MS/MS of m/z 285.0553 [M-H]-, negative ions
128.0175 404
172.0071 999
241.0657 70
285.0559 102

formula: C11H14N2O5S
fragments: 241.0657 C10H13N2O3S-, 128.0175 C5H6NOS-
neutral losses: CO2 (carbon dioxide) to 241.0657
rdbe: 6
smiles: COCc1nc(C(=O)N2CCOCC2C(=O)O)cs1
instrument: Bruker timsTOF Pro 2
collision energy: 20 eV
ccs: 174.7
